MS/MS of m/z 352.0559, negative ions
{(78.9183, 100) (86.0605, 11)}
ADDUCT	[M-H]-
FORMULA	C16H20BrNO3
SMILES	CC(C)(C(=O)O)C(=O)NC1CCCCc2cc(Br)ccc21
INSTRUMENT	Bruker timsTOF Pro 2
COLLISION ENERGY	60 eV
CCS	180.0
